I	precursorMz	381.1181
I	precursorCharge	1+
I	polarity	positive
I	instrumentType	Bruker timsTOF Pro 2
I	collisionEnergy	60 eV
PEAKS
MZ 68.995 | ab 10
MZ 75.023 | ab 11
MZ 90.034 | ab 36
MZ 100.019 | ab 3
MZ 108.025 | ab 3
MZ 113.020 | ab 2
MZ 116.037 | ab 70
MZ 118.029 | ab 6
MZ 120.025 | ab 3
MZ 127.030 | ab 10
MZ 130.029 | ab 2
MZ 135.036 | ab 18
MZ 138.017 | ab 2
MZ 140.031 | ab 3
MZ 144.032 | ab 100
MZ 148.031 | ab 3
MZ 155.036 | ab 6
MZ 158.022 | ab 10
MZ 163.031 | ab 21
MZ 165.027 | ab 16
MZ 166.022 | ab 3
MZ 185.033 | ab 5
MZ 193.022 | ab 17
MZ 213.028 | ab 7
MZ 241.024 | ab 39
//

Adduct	[M+H]+
Formula	C17H15F3N4O3
Smiles	N#CC1(CNC(=O)c2cccc(-c3noc(C(F)(F)F)n3)c2)CCOCC1
